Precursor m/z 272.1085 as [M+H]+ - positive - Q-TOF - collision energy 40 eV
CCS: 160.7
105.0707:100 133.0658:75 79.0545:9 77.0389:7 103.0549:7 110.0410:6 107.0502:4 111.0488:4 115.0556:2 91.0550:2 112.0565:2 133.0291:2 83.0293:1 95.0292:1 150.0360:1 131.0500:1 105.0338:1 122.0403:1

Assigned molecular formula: C16H14FNO2
Determine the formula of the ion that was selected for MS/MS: C16H15FNO2+
Assign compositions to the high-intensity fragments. 111.0488 C6H6FN+, 110.0410 C6H5FN+, 79.0545 C6H7+, 77.0389 C6H5+
Diagnostic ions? 77.0389 = phenyl
2D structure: O=C(Nc1ccc(F)cc1)C1CCOc2ccccc21
